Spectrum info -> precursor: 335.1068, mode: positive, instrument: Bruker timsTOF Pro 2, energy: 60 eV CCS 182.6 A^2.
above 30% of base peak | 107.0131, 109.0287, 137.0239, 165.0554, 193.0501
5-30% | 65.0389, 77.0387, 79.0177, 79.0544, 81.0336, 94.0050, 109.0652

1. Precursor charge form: [M+H]+
2. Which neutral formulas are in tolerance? C8H18Cl2F2N8 (-1.3 ppm), C16H18N2O4S (+2.4 ppm), C17H19O5P (+7.5 ppm), C15H17F3O5 (-9.8 ppm); 89 CHNOPSFCl formulas within 10 ppm
3. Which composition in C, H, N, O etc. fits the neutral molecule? C16H18N2O4S
4. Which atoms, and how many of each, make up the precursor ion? C16H19N2O4S+
5. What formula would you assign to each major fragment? 137.0239 C7H5O3+; 109.0287 C6H5O2+; 107.0131 C6H3O2+
6. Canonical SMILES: COc1cc(C(=O)Nc2nc(C(C)C)cs2)cc2c1OCCO2
